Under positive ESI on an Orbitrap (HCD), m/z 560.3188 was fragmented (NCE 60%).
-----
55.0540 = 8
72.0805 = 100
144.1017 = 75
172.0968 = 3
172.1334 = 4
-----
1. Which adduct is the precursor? [M+H]+
2. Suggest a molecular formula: C26H45N3O10
3. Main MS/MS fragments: 144.1017 C7H14NO2+, 72.0805 C4H10N+, 55.0540 C4H7+
4. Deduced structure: CC(O)C(=O)NC(C(=O)OC(C(=O)NC(C(=O)OC(C)C(=O)NC(C(=O)O)C(C)C)C(C)C)C(C)C)C(C)C
